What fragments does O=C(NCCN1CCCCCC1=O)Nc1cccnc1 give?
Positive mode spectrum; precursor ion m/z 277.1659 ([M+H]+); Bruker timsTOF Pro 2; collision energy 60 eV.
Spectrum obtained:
66.034, 63 C4H4N+
78.034, 145 C5H4N+
93.045, 85 C5H5N2+
94.029, 77 C5H4NO+
95.060, 175 C5H7N2+
98.060, 56 C5H8NO+
99.056, 56 C4H7N2O+
112.113, 56 C7H14N+
121.040, 1000 C6H5N2O+
140.107, 356 C8H14NO+
Collision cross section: 167.2
